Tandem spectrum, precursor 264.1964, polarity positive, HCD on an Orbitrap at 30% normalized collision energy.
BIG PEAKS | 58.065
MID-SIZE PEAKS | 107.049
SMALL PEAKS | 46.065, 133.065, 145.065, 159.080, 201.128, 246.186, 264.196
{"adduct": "[M+H]+", "neutral_mass": "263.1885", "precursor_ion": "C16H26NO2+", "fragments": "246.186 C16H24NO+; 107.049 C7H7O+; 58.065 C3H8N+", "neutral_losses": "H2O (water) to 246.186", "diagnostic_ions": "58.065 = dimethyliminium", "formula": "C16H25NO2", "rdbe": "5", "class": "Organooxygen compounds / Alcohols and polyols", "groups": "phenol, alcohol, tertiary amine, benzene ring", "smiles": "CN(C)CC(c1ccc(O)cc1)C1(O)CCCCC1", "name": "Desvenlafaxine"}
